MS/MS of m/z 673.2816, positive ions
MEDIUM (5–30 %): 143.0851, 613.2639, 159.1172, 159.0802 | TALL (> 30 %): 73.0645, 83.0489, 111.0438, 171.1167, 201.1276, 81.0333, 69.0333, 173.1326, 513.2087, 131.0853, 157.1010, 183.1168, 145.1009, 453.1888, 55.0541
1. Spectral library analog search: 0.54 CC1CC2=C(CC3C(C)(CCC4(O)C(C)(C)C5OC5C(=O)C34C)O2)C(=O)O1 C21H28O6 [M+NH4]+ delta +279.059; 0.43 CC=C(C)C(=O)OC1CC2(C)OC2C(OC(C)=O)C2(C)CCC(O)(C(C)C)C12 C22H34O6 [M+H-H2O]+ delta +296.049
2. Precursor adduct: [M+Na]+
3. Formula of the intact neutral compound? C33H46O13
4. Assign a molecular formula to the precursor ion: C33H46NaO13+
5. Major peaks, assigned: 111.0438 C6H7O2+; 83.0489 C5H7O+; 81.0333 C5H5O+; 73.0645 C4H9O+; 69.0333 C4H5O+
6. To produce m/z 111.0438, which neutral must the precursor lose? C27H39NaO11
7. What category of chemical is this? Pentacarboxylic acids and derivatives
8. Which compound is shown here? Clerodendrin b acetate
9. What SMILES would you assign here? CCC(C)(OC(C)=O)C(=O)OC1C(OC(C)=O)CC2C(C)(C3CC4C=COC4O3)C(C)CC(OC(C)=O)C2(COC(C)=O)C12CO2
10. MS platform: Orbitrap ID-X
11. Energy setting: 45% (normalized)
